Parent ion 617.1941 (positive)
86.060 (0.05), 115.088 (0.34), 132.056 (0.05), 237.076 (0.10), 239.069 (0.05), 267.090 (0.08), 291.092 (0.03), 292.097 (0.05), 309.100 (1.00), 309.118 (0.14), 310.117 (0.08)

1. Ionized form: [2M+H]+
2. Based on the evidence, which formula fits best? C15H17ClN2O3
3. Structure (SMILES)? O=C1CCN(C(=O)C2COc3ccc(Cl)cc3C2)CCN1
4. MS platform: Bruker timsTOF Pro 2
5. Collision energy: 40 eV
6. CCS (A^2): 227.1
